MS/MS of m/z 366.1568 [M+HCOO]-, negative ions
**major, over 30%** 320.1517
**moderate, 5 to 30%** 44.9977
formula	C18H19N5O
smiles	N#Cc1ccc(C(=O)NCC2CCN(c3ncccn3)CC2)cc1
instrument	Orbitrap ID-X
collision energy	NCE 15
